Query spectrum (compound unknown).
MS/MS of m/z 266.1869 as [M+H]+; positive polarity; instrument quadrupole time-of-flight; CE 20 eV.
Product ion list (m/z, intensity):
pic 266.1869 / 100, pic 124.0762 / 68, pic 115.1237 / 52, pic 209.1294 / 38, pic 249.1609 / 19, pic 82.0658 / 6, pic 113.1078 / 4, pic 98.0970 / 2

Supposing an [M+H]+ ion, M works out to 266.1869 - 1.0073 = 265.1796 Da.
A 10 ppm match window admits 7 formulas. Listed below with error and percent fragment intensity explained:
C7H23N9S -0.3 ppm, 34%
C14H23N3O2 +2.2 ppm, 100%
C7H20FN9O +8.1 ppm, 34%
best_formula=C14H23N3O2 ppm_error=+2.2 rdbe=5
My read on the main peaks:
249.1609 C14H21N2O2+, loss of ammonia (H3N)
209.1294 C11H17N2O2+, loss of C3H7N
124.0762 C7H10NO+, loss of C7H14N2O
115.1237 C6H15N2+, loss of C8H9NO2
113.1078 C6H13N2+, loss of C8H11NO2
82.0658 C5H8N+, loss of C9H16N2O2
Bond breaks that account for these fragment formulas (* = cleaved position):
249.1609 *C(C)CN(CC(*)C)C(=O)C(C)c1c(C)noc1C
124.0762 *C(C)c1c(C)noc1C
115.1237 *N1CC(C)NC(C)C1
113.1078 *N1CC(C)NC(C)C1
The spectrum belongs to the C14H23N3O2 compound Cc1noc(C)c1C(C)C(=O)N1CC(C)NC(C)C1.
